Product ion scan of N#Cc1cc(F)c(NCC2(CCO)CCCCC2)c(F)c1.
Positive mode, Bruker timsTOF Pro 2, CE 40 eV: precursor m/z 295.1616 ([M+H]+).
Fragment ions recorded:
mass/charge	Abundance
67.0551	10
77.0395	4
79.0549	23
81.0704	100
95.0860	25
123.1172	5
155.0414	11
167.0421	44
